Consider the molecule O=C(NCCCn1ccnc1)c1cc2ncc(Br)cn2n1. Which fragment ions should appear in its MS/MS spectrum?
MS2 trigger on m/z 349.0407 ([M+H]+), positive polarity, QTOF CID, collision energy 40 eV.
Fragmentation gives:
222.962	12	C7H4BrN4+
223.946	100	C7H3BrN3O+
241.956	3
252.973	9	C8H6BrN4O+
281.004	12	C10H10BrN4O+
Collision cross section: 176.8
